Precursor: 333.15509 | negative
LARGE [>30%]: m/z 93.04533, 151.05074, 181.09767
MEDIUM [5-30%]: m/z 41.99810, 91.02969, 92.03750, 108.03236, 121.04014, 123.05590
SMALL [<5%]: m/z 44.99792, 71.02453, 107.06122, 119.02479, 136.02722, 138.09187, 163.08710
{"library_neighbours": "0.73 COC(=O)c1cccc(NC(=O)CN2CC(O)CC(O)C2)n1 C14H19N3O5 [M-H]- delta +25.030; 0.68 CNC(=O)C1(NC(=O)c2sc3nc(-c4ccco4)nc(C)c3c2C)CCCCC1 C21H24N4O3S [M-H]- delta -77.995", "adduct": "[M-H]-", "formula": "C16H22N4O4", "groups": "ester, amide, methoxy, secondary amine, pyridine", "smiles": "C1CCC(NCC(=O)Nc2cccc(C(=O)OC)n2)(C(N)=O)CC1", "instrument": "Orbitrap ID-X", "collision_energy": "NCE 60"}
